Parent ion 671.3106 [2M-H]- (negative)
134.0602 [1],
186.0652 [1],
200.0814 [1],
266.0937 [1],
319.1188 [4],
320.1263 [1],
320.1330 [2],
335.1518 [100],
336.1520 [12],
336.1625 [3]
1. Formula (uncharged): C19H20N4O2
2. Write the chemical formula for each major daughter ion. 335.1518 C19H19N4O2-; 319.1188 C18H15N4O2-
3. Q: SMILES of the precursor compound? c12ccc(C(=O)N3CCN(c4cccc(OC)c4)CC3)cc1nc[nH]2
4. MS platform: Bruker timsTOF Pro 2
5. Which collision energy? 60 eV
6. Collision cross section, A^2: 256.0
